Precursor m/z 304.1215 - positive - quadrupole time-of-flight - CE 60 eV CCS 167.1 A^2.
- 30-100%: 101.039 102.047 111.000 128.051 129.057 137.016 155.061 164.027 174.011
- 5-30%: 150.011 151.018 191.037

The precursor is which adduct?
[M+H]+
Formula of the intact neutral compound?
C16H18ClN3O
Give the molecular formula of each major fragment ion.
191.037 C10H8ClN2+; 174.011 C10H5ClN+; 155.061 C10H7N2+; 128.051 C9H6N+; 111.000 C6H4Cl+
Groups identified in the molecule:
alcohol, tertiary amine, benzene ring, piperidine, pyrazole, aryl chloride
Top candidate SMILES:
OC12CC1CCN(Cc1c[nH]nc1-c1cccc(Cl)c1)C2
